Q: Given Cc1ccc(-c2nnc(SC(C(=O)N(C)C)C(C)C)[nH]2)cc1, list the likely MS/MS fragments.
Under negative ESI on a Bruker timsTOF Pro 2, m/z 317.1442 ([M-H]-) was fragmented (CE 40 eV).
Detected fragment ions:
mz 158.0721 intens 0.46 = C9H8N3-,
mz 161.0301 intens 0.93,
mz 189.0363 intens 0.91,
mz 190.0437 intens 1.00 = C9H8N3S-,
mz 212.1192 intens 0.09,
mz 216.0844 intens 0.18,
mz 244.0910 intens 0.75 = C13H14N3S-,
mz 272.0851 intens 0.20 = C14H14N3OS-
Collision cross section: 183.3
